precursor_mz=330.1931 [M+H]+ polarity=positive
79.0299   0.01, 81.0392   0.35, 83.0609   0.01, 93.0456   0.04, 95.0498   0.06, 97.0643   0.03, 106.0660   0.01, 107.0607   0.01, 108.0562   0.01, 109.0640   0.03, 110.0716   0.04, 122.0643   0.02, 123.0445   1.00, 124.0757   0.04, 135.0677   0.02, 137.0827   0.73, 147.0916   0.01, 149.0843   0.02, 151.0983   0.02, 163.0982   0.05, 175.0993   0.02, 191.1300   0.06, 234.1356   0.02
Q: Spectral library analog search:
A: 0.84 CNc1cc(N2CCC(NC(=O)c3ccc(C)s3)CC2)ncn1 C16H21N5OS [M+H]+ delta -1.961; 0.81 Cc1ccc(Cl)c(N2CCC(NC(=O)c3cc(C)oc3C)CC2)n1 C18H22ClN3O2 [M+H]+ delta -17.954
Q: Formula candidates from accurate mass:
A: C9H25ClFN9O (+1.1 ppm), C17H23N5O2 (+2.0 ppm), C15H22F3N5 (+9.4 ppm); 26 CHNOPSFCl formulas within 10 ppm
Q: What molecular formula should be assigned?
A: C17H23N5O2
Q: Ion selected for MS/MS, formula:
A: C17H24N5O2+
Q: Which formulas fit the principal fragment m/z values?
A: 191.1300 C10H15N4+; 163.0982 C8H11N4+; 137.0827 C6H9N4+; 124.0757 C7H10NO+; 123.0445 C7H7O2+; 110.0716 C5H8N3+; 95.0498 C6H7O+; 93.0456 C5H5N2+
Q: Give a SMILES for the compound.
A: CNc1cc(N2CCC(NC(=O)c3cc(C)oc3C)CC2)ncn1
Q: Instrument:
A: Bruker timsTOF Pro 2
Q: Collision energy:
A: 60 eV
Q: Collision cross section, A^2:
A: 191.6
